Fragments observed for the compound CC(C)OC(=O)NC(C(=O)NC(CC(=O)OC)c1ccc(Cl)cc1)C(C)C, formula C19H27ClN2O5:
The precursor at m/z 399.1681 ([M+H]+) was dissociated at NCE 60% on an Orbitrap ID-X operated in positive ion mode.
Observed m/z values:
Peak: 55.054, Intensity: 16
Peak: 72.081, Intensity: 55
Peak: 98.060, Intensity: 30
Peak: 116.071, Intensity: 42
Peak: 140.026, Intensity: 7
Peak: 155.026, Intensity: 100
Peak: 165.010, Intensity: 9
Peak: 197.036, Intensity: 2
